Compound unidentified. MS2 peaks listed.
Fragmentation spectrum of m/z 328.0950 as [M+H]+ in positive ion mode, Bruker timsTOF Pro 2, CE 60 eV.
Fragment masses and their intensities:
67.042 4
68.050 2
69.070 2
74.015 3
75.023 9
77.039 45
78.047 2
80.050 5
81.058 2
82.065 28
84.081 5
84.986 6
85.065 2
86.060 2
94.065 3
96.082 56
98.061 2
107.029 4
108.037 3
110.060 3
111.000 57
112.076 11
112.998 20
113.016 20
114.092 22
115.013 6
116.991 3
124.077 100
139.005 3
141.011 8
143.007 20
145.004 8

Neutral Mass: 327.0874
Fragments: 124.077 C7H10NO+; 111.000 C6H4Cl+; 96.082 C6H10N+
Formula: C15H18ClNO5
Smiles: C1(COC)(C(=O)O)CCCN1C(=O)COc1ccccc1Cl
